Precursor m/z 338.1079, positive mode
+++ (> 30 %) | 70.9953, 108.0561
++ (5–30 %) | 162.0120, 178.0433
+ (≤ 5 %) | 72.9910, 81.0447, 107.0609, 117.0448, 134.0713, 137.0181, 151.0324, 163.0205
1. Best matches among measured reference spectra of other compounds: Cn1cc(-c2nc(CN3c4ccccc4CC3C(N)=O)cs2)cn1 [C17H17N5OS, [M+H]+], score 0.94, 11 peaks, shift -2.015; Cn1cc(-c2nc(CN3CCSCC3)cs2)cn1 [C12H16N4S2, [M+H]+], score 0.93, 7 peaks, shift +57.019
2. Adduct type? [M+H]+
3. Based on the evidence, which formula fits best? C17H15N5OS
4. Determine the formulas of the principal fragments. 178.0433 C8H8N3S+, 162.0120 C7H4N3S+
5. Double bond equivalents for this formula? 13
6. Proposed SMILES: Cc1ccc2ncn(Cc3csc(-c4cnn(C)c4)n3)c(=O)c2c1
7. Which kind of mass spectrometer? Bruker timsTOF Pro 2
8. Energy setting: 60 eV
9. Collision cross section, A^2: 180.2
